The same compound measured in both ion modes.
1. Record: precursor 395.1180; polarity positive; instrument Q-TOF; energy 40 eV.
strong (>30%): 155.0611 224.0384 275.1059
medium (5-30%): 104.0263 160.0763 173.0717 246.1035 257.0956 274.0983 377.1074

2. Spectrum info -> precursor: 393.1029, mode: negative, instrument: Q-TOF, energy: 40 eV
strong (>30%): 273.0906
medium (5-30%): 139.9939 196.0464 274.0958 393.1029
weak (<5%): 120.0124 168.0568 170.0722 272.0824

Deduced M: 394.1107 from 395.1180 as [M+H]+; 394.1102 from 393.1029 as [M-H]-.
{"formula": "C20H18N4O3S", "fragments": "from the [M-H]- precursor, 120.0124 C3H6NO2S-", "smiles": "O=C(Nc1ccc(-c2ccccn2)cn1)c1ccc(S(=O)(=O)NC2CC2)cc1", "name": "N-{[2,3'-bipyridin]-6'-yl}-4-(cyclopropylsulfamoyl)benzamide"}
